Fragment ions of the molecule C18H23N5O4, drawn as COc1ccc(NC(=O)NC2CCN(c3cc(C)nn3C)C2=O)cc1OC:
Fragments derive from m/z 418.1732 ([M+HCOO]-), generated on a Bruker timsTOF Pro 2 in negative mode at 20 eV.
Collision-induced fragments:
dominant (>30%): 372.1667,219.0890 | intermediate (5-30%): 373.1649 | minor (<5%): 327.1454,137.0499
CCS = 209.1
